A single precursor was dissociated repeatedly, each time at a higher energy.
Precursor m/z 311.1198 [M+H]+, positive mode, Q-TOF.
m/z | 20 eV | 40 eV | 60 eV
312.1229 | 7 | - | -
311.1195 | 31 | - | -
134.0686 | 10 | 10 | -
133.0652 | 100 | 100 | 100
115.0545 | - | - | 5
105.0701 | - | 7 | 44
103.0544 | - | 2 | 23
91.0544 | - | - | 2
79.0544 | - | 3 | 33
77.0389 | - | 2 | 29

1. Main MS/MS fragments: 133.0652 C9H9O+; 105.0701 C8H9+; 103.0544 C8H7+; 79.0544 C6H7+; 77.0389 C6H5+
2. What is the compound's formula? C18H15FN2O2
3. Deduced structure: O=c1[nH]c(CCc2ccc3c(c2)CCO3)nc2cc(F)ccc12
4. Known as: 2-[2-(2,3-dihydro-1-benzofuran-5-yl)ethyl]-7-fluoro-3,4-dihydroquinazolin-4-one
